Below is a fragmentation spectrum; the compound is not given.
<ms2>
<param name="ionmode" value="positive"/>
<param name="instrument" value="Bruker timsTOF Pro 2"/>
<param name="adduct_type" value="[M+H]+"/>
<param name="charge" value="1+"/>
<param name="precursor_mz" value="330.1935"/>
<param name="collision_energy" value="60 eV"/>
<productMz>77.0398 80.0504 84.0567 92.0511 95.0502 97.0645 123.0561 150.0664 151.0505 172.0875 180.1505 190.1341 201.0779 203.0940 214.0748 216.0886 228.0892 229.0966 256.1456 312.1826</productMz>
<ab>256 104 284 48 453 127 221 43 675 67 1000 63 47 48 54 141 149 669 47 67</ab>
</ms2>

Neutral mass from [M+H]+: 330.1935 - 1.0073 = 329.1862 Da.
25 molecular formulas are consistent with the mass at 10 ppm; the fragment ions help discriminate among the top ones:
C14H24FN5O3 -0.3 ppm, 84%
C17H23N5O2 +3.2 ppm, 100%
C12H24ClN9 +5.8 ppm, 87%
m/z 312.1826 fits C17H22N5O+ from C17H23N5O2 but has no sub-formula in C12H24ClN9.
Formula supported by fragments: C17H23N5O2, +3.2 ppm, RDBE 9.
So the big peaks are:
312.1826 C17H22N5O+, loss of water (H2O)
228.0892 C11H10N5O+, loss of C6H14O
216.0886 C10H10N5O+, loss of C7H14O
190.1341 C11H16N3+, loss of C6H8N2O2
180.1505 C10H18N3+, loss of C7H6N2O2
172.0875 C10H10N3+, loss of C7H14N2O2
151.0505 C7H7N2O2+, loss of C10H17N3
123.0561 C6H7N2O+, loss of C11H17N3O
84.0567 C3H6N3+, loss of C14H18N2O2
With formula C17H23N5O2, the structure that explains the spectrum is C1(Cc2cc(NC(=O)c3c(C)c(C)n[nH]c3=O)[nH]n2)CCCCC1.
